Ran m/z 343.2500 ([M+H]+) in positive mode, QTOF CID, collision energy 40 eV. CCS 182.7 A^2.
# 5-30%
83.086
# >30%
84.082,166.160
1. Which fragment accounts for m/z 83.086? C6H11+
2. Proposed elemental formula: C20H30N4O
3. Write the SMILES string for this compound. NC(=O)N1CCc2ccc(NC3CCN(C4CCCCC4)CC3)cc21
